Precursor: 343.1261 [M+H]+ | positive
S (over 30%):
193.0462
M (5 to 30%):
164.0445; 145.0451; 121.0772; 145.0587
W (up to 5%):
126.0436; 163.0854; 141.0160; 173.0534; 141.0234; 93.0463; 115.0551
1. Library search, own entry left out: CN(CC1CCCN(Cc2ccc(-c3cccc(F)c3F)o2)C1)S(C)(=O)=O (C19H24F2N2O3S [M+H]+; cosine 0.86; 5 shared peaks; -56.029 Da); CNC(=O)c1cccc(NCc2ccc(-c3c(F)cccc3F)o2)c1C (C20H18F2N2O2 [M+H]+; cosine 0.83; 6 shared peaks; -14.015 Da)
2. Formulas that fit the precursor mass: C19H16F2N2O2 (+2.5 ppm), C18H18N2O5 (-8.0 ppm), C10H20ClFN6O4 (-8.9 ppm); 76 CHNOPSFCl formulas within 10 ppm
3. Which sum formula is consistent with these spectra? C19H16F2N2O2
4. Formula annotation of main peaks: 193.0462 C11H7F2O+, 164.0445 C10H6F2+, 145.0451 C10H6F+
5. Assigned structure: CC(=O)Nc1ccc(NCc2ccc(-c3c(F)cccc3F)o2)cc1
6. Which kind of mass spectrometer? Bruker timsTOF Pro 2
7. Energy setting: stepped 20/40/60 eV
8. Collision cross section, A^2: 185.3
